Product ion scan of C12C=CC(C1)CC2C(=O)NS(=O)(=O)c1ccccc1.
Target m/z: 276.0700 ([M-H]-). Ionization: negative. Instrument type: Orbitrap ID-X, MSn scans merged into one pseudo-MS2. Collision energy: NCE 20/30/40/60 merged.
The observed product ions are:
strong (>30%): 93.0343 [C6H5O-] 210.0222 [C9H8NO3S-]
medium (5-30%): 41.9982 [CNO-] 63.9622 [O2S-] 65.0394 [C5H5-] 70.0295 [C3H4NO-] 92.0503 [C6H6N-] 141.0012 [C6H5O2S-] 156.0120 [C6H6NO2S-] 276.0686 [C14H14NO3S-]
weak (<5%): 79.9571 [O3S-] 128.0502
